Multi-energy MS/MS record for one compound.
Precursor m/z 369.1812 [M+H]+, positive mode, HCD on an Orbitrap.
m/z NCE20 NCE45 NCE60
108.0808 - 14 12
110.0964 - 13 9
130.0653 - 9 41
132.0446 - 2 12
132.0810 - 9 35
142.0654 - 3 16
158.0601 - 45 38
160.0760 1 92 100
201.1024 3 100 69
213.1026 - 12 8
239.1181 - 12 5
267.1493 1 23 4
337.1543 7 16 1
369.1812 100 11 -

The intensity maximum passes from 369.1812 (C21H25N2O4+) at low energy to 160.0760 (C10H10NO+) at high energy.
fragments	337.1543 C20H21N2O3+; 267.1493 C17H19N2O+; 239.1181 C15H15N2O+; 213.1026 C13H13N2O+; 201.1024 C12H13N2O+; 160.0760 C10H10NO+; 158.0601 C10H8NO+; 142.0654 C10H8N+
formula	C21H24N2O4
class	Indolizidines
name	Uncarine A
smiles	c1ccc2c(c1)C1(CCN3CC4C(C)OC=C(C(=O)OC)C4CC31)C(=O)N2
